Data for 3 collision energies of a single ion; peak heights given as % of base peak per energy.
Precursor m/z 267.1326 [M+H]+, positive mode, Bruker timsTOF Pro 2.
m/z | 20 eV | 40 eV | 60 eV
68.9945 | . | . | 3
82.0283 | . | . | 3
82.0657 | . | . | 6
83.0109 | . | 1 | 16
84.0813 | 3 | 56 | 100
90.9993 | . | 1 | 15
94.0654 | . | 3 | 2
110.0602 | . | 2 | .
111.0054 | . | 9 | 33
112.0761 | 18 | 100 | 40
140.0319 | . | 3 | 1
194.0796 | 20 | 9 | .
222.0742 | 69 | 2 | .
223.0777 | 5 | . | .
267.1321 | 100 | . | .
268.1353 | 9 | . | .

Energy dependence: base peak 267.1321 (C11H18F3N2O2+) at low CE -> 84.0813 (C5H10N+) at high CE.
Q: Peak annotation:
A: 222.0742 C9H11F3NO2+, 194.0796 C8H11F3NO+, 112.0761 C6H10NO+, 111.0054 C3H2F3O+, 90.9993 C3HF2O+, 84.0813 C5H10N+, 83.0109 C2H2F3+
Q: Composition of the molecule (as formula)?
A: C11H17F3N2O2
Q: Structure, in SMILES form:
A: CN(C)C(=O)C1CCCN(C(=O)CC(F)(F)F)C1
